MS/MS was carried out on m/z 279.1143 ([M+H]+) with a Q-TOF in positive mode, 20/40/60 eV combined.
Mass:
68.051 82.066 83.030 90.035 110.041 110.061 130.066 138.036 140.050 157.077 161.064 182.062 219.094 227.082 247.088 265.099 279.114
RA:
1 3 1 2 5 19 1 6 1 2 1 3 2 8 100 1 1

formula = C14H15FN2O3
smiles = COC(=O)c1ccc(F)c(NCc2c(C)noc2C)c1
